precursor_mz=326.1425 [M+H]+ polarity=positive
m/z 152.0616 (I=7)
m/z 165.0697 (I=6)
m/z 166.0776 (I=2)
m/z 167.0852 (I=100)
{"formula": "C17H19N5S", "smiles": "Cn1nnnc1SCCNCc1ccc(-c2ccccc2)cc1", "instrument": "Orbitrap ID-X", "collision_energy": "NCE 60%"}
